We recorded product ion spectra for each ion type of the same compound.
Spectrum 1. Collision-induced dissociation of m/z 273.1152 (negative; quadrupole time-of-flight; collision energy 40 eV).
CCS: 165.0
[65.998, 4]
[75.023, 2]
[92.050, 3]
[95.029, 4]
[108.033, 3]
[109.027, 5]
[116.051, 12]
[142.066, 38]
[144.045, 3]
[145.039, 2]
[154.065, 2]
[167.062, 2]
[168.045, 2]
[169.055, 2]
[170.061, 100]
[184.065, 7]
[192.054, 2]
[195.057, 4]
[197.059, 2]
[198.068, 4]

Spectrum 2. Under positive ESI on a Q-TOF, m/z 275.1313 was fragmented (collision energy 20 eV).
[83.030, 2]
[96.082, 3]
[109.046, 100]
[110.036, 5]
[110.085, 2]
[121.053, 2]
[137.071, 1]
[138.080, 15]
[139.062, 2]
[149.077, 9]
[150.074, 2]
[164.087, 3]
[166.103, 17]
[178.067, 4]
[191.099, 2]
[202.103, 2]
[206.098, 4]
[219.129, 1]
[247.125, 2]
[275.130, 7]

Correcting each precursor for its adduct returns 274.1225 from 273.1152 as [M-H]-; 274.1240 from 275.1313 as [M+H]+.
1. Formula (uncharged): C14H15FN4O
2. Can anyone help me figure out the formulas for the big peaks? from the [M+H]+ precursor, 178.067 C10H9FNO+; 166.103 C10H13FN+; 149.077 C10H10F+; 110.036 C4H4N3O+; 109.046 C7H6F+
3. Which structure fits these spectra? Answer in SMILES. Fc1ccccc1CN(C(=O)c1n[nH]nc1C)C1CC1
